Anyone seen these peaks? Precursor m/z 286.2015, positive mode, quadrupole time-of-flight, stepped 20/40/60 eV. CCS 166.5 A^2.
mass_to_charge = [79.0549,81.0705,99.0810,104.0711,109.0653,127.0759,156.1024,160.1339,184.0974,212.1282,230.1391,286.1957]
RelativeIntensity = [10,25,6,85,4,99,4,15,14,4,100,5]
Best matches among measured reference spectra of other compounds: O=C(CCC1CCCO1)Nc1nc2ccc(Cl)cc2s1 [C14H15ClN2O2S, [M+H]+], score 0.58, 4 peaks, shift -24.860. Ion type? [M+H]+. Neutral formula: C15H27NO4. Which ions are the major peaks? 230.1391 C11H20NO4+, 160.1339 C8H18NO2+, 127.0759 C7H11O2+, 104.0711 C4H10NO2+, 81.0705 C6H9+. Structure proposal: CCOC(=O)CN(C(=O)C1CCOC(C)C1)C(C)(C)C.
